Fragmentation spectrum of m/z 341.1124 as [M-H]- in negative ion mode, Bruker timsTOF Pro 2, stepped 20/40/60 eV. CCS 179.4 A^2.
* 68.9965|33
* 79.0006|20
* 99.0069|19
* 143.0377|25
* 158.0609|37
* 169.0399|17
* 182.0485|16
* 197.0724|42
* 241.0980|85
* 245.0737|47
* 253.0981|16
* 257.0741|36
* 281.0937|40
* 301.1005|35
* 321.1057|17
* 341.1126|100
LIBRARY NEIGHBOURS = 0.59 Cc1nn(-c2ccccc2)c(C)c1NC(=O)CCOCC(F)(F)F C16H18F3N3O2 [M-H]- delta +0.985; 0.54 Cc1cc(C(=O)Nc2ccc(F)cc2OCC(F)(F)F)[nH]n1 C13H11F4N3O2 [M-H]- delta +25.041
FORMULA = C16H17F3N2O3
FRAGMENTS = 301.1005 C16H14FN2O3-; 281.0937 C16H13N2O3-; 241.0980 C14H13N2O2-; 197.0724 C12H9N2O-; 158.0609 C10H8NO-
RDBE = 8
GROUPS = amide, methoxy, benzene ring, pyridine, trifluoromethyl
SMILES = c1c(OC)nc2ccccc2c1CNC(=O)C(C)OCC(F)(F)F
